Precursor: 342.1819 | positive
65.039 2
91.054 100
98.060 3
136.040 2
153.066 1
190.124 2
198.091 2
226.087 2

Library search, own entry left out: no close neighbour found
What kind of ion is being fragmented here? [M+H]+
Formula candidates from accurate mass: C12H23N9OS (0.0 ppm), C19H23N3O3 (+2.0 ppm), C16H30ClF2NS (-2.7 ppm), C9H21F2N9O3 (+3.2 ppm), C19H23F4N (-6.0 ppm); 42 CHNOPSFCl formulas within 10 ppm
Candidate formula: C19H23N3O3
Are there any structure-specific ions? 91.054 = benzyl/tropylium
What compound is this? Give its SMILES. Cn1ccc(C(=O)NCC2CN(Cc3ccccc3)CCO2)cc1=O
Name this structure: N-[(4-benzylmorpholin-2-yl)methyl]-1-methyl-2-oxo-1,2-dihydropyridine-4-carboxamide
MS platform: Bruker timsTOF Pro 2
Energy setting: 40 eV
Collision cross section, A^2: 181.2
